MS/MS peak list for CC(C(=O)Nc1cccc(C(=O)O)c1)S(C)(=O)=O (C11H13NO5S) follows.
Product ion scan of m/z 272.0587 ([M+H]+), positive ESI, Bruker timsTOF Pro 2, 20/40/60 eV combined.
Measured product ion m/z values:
<pre>
78.048 ... 0.06
78.986 ... 0.11
92.052 ... 0.05
94.067 ... 0.11
119.074 ... 0.22
120.045 ... 0.73
135.010 ... 0.09
138.056 ... 0.04
138.061 ... 0.07
174.057 ... 0.07
192.067 ... 0.10
254.049 ... 1.00
</pre>
